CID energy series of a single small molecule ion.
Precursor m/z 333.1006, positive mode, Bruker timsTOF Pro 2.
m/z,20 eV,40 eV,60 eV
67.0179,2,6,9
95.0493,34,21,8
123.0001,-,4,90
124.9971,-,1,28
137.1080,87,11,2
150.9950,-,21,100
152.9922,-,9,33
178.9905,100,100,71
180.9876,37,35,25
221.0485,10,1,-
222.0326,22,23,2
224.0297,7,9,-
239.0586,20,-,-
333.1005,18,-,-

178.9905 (C9H4ClO2+) rules the low-energy spectrum, and 150.9950 (C8H4ClO+) rules the high-energy one.
- Ionization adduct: [M+H]+
- Which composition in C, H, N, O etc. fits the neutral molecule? C17H17ClN2O3
- Putative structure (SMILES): O=C1CC2(CCC2)N(C(=O)c2ccc(Cl)c3occc23)CCN1
